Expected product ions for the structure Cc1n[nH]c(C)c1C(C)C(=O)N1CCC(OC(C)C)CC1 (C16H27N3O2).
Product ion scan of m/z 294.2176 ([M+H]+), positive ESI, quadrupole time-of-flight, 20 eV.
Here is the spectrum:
dominant (above 30% of base peak):
123.092 [C7H11N2+], 151.087 [C8H11N2O+], 234.161 [C13H20N3O+], 294.218 [C16H28N3O2+]
intermediate (5-30%):
84.081 [C5H10N+], 144.139 [C8H18NO+]
minor (below 5%):
252.171 [C13H22N3O2+]
